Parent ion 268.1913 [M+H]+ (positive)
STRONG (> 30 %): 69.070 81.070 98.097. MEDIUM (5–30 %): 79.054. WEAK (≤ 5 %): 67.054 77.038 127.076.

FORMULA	C15H25NO3
SMILES	C1CCC(C(=O)NC2(C(=O)OCC)CCCCC2)C1
INSTRUMENT	Bruker timsTOF Pro 2
COLLISION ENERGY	60 eV
CCS	162.7
